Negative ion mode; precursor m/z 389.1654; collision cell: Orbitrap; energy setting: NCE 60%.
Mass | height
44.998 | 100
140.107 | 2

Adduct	[M+HCOO]-
Formula	C18H24N4OS
Groups	amide, pyrrolidine, thiophene, pyrimidine
Smiles	CC(C)(C)NC(=O)C1CCN(c2ncnc3sc4c(c23)CCC4)C1
